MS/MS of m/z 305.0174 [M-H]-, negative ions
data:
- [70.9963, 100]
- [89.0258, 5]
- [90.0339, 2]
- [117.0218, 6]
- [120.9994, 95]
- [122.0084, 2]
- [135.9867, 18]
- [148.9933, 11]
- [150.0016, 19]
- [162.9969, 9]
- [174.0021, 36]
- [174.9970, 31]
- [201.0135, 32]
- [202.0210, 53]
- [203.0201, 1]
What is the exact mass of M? 306.0245. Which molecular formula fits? C12H10N4O2S2. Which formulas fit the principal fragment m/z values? 174.9970 C8H3N2OS-, 150.0016 C7H4NOS-, 120.9994 C6H3NS-. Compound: N-(6-methoxy-1,3-benzothiazol-2-yl)-4-methyl-1,2,3-thiadiazole-5-carboxamide. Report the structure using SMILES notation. COc1ccc2nc(NC(=O)c3snnc3C)sc2c1. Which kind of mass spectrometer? Bruker timsTOF Pro 2. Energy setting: 60 eV. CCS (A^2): 168.4.
